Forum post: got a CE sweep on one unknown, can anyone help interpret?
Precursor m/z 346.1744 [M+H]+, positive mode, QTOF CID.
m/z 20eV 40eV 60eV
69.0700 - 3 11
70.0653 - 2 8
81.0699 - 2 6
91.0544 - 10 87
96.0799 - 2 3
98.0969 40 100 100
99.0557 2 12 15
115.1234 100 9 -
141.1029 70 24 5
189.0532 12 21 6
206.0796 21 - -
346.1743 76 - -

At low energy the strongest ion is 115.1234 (C6H15N2+), but at high energy 98.0969 (C6H12N+) outgrows it.
fragments: 206.0796 C9H11F3NO+; 189.0532 C9H8F3O+; 141.1029 C7H13N2O+; 115.1234 C6H15N2+; 99.0557 C4H7N2O+; 98.0969 C6H12N+; 91.0544 C7H7+; 69.0700 C5H9+
formula: C16H22F3N3O2
smiles: O(CC(F)(F)F)c1ccccc1CNC(=O)NC1CCNC(C)C1
